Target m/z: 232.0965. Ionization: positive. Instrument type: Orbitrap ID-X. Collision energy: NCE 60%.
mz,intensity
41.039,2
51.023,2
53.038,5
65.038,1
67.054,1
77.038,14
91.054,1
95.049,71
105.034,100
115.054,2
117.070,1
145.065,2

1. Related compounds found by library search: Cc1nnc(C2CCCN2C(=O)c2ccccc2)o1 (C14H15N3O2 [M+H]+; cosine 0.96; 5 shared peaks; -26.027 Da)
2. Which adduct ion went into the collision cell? [M+H]+
3. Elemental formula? C13H13NO3
4. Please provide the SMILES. O=C(c1ccccc1)N1CC2CC1(C(=O)O)C2
5. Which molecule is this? 2-benzoyl-2-azabicyclo[2.1.1]hexane-1-carboxylic acid
